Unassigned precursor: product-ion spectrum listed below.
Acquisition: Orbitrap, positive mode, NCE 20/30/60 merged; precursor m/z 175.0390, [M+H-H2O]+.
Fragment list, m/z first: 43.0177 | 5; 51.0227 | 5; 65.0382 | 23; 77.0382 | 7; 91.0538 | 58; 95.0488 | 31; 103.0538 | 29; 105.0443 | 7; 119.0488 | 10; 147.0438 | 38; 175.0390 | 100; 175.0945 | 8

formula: C10H8O4
smiles: O=C(O)c1oc2ccccc2c1CO
